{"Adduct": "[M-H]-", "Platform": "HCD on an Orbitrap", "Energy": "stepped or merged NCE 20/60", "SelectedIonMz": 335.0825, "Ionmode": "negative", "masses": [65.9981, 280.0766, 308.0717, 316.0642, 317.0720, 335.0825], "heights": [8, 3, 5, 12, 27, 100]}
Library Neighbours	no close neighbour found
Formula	C22H12N2O2
Precursor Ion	C22H11N2O2-
Fragments	317.0720 C22H9N2O-; 308.0717 C21H10NO2-
Groups	phenol, nitrile, benzene ring
Smiles	N#Cc1cc2ccccc2c(-c2c(O)c(C#N)cc3ccccc23)c1O
